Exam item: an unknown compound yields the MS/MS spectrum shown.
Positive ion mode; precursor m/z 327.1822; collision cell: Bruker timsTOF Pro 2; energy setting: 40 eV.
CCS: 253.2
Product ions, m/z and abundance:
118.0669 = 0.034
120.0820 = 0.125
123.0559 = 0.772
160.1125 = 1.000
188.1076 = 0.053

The [M+H]+ assignment implies a neutral mass of 327.1822 - 1.0073 = 326.1749 Da.
Elemental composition C18H22N4O2 (+2.0 ppm, RDBE 10), picked from 33 formulas within 10 ppm.
Peak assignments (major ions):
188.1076 C12H14NO+, loss of C6H9N3O
160.1125 C11H14N+, loss of C7H9N3O2
123.0559 C6H7N2O+, loss of C12H16N2O
120.0820 C8H10N+, loss of C10H13N3O2
118.0669 C8H8N+, loss of C10H15N3O2
The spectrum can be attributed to 1,5-dimethyl-N-[1-(4-methylphenyl)-2-oxopiperidin-3-yl]-1H-pyrazole-3-carboxamide, C18H22N4O2, Cc1ccc(N2CCCC(NC(=O)c3cc(C)n(C)n3)C2=O)cc1.
Isomers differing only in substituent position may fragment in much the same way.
